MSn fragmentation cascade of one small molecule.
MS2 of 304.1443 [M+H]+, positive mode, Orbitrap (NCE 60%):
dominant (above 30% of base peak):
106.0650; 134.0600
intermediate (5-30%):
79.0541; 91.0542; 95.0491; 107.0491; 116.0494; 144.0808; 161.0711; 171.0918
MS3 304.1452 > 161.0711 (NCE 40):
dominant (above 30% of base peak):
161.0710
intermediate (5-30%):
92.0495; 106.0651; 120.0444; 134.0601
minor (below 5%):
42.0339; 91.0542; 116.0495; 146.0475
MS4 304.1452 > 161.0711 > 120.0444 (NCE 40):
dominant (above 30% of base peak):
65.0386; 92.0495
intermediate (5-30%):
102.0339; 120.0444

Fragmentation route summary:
C19H18N3O+ -(C10H9N)-> C9H9N2O+ -(C2H3N)-> C7H6NO+
{"formula": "C19H17N3O", "np_class": "Alkaloids > Anthranilic acid alkaloids > Benzodiazepine alkaloids", "smiles": "c1ccc2c3c([nH]c2c1)C1N(CC3)C(=O)c2ccccc2N1C", "name": "Evodiamine", "main_genus": "Tetradium"}
